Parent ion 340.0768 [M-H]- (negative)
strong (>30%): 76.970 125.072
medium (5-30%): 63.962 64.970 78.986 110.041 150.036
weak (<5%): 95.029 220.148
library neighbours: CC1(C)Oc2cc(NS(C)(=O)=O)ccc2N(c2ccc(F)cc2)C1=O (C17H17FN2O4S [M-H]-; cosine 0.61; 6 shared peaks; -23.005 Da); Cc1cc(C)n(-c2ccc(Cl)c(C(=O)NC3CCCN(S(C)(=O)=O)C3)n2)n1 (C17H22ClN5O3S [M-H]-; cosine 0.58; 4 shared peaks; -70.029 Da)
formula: C14H16FN3O4S
fragments: 150.036 C8H5FNO-; 125.072 C6H9N2O-; 110.041 C6H5FN-; 78.986 CH3O2S-; 76.970 CHO2S-; 64.970 HO2S-; 63.962 O2S-
smiles: CCCc1noc(CS(=O)(=O)CC(=O)Nc2cccc(F)c2)n1
instrument: Bruker timsTOF Pro 2
collision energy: 60 eV
ccs: 174.0
